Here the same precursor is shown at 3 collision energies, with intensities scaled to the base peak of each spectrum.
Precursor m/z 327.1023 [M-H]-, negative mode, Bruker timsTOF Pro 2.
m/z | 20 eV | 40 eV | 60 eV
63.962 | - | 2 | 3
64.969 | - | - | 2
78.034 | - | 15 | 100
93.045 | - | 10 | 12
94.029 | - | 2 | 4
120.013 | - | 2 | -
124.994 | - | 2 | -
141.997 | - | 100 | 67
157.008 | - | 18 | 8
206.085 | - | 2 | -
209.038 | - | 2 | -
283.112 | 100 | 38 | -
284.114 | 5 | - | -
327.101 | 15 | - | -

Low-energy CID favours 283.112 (C13H19N2O3S-), whereas high-energy CID favours 78.034 (C5H4N-).
1. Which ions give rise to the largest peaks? 283.112 C13H19N2O3S-; 157.008 C5H5N2O2S-; 141.997 C5H4NO2S-; 78.034 C5H4N-
2. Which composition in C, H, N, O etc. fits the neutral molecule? C14H20N2O5S
3. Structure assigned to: 5-{[1-(oxan-2-yl)propyl]sulfamoyl}pyridine-2-carboxylic acid
4. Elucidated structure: OC(=O)c1ccc(S(=O)(=O)NC(CC)C2CCCCO2)cn1
